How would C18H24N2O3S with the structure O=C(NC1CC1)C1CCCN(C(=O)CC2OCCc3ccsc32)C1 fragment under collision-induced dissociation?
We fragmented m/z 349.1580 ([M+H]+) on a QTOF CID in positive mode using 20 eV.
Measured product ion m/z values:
'111.0273' '3', '135.0268' '5', '139.0216' '6', '151.1239' '3', '169.1343' '69', '181.0325' '100', '183.0292' '6', '195.1137' '5', '292.1001' '11', '349.1586' '88'
